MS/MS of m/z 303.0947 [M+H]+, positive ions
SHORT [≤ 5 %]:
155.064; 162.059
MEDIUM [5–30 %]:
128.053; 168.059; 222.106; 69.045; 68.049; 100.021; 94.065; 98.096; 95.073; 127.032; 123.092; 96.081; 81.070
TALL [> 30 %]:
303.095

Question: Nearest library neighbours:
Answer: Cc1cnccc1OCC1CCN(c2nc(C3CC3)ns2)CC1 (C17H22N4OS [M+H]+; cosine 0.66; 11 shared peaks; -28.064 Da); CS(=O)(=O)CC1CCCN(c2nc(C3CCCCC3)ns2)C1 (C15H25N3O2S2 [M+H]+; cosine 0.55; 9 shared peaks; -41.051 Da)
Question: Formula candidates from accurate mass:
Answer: C9H12F2N8S (+0.2 ppm), C11H18N4O2S2 (+1.0 ppm), C8H19FN4O3S2 (-2.8 ppm), C13H16ClF5 (+4.5 ppm); 27 CHNOPSFCl formulas within 5 ppm
Question: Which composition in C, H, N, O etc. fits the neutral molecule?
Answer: C11H18N4O2S2
Question: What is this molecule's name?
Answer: [1-(3-cyclopropyl-1,2,4-thiadiazol-5-yl)piperidin-3-yl]methanesulfonamide
Question: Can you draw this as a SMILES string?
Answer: n1sc(N2CCCC(CS(N)(=O)=O)C2)nc1C1CC1
Question: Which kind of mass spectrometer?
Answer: Orbitrap ID-X, MSn scans merged into one pseudo-MS2
Question: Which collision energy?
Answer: merged NCE 20/40/45/60
